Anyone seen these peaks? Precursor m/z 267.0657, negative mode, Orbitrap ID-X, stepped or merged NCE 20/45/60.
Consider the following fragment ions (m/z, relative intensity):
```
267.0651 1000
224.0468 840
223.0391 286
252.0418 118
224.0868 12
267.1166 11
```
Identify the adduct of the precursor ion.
[M-H]-
Which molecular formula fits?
C16H12O4
To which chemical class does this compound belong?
Anthracenes
Predicted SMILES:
COc1c(C)c(O)cc2c1C(=O)c1ccccc1C2=O
Name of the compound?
Rubiadin 1-methyl ether
Family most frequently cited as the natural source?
Rubiaceae
